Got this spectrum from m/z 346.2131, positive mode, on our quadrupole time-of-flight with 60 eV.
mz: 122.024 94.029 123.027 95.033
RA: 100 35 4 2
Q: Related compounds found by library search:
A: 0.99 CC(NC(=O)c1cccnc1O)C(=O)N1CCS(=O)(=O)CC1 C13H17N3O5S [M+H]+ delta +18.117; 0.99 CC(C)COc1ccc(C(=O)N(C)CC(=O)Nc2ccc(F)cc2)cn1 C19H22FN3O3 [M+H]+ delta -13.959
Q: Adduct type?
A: [M+H]+
Q: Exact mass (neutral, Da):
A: 345.2052
Q: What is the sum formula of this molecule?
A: C19H27N3O3
Q: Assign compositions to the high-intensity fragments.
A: 122.024 C6H4NO2+, 94.029 C5H4NO+
Q: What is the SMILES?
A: O=C(c1ccc(OCC2CC2)nc1)N1CCN(C2CCCC2O)CC1
